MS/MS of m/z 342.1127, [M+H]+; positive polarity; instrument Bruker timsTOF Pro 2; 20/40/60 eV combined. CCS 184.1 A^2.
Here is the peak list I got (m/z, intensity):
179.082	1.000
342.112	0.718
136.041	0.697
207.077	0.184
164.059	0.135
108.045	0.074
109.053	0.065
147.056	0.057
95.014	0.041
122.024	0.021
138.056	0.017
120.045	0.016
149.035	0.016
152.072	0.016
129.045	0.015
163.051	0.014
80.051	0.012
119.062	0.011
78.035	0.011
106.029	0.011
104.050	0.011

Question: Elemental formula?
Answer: C14H19N3O5S
Question: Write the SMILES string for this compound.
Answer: COc1ccc(C(=O)NC(C)C(=O)N2CCS(=O)(=O)CC2)cn1
